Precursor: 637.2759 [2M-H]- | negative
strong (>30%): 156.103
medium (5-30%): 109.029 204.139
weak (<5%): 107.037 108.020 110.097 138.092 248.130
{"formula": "C17H21NO5", "fragments": "248.130 C14H18NO3-; 204.139 C13H18NO-; 156.103 C8H14NO2-; 138.092 C8H12NO-; 109.029 C6H5O2-", "groups": "carboxylic acid; amide; benzene ring; piperidine", "smiles": "c1ccc2c(c1)OCC(C(=O)N1CCCCC1CCC(=O)O)O2", "instrument": "Bruker timsTOF Pro 2", "collision_energy": "60 eV", "ccs": "238.6"}
